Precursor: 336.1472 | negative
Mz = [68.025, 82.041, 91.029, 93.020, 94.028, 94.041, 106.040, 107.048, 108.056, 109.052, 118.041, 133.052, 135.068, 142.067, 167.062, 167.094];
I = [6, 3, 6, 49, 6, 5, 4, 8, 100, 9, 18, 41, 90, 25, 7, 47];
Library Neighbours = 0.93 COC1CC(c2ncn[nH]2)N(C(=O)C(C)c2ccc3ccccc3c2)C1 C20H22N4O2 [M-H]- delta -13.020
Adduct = [M-H]-
Neutral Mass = 337.1539
Candidate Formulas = C12H25Cl2N7 (-1.1 ppm), C15H20FN5O3 (-1.6 ppm), C18H19N5O2 (+1.8 ppm), C15H23N5O2S (-8.2 ppm); 38 CHNOPSFCl formulas within 10 ppm
Formula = C18H19N5O2
Groups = amide; methoxy; benzene ring; pyrrolidine
Smiles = COC1CC(c2ncn[nH]2)N(C(=O)c2ccc(-c3ccccc3)[nH]2)C1
Instrument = Bruker timsTOF Pro 2
Collision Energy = 60 eV
Ccs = 180.9
